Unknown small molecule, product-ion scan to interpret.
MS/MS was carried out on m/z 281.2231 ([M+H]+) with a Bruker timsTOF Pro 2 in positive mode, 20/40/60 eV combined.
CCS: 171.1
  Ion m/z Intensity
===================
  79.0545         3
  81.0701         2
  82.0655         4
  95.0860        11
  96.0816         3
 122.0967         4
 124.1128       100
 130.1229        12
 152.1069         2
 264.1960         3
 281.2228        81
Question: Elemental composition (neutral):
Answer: C16H28N2O2
Question: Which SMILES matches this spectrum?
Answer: C1CCCC2NCCC12C(=O)N1CCC(CCO)CC1
Question: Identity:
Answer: rac-2-{1-[(3aR,7aS)-octahydro-1H-indole-3a-carbonyl]piperidin-4-yl}ethan-1-ol
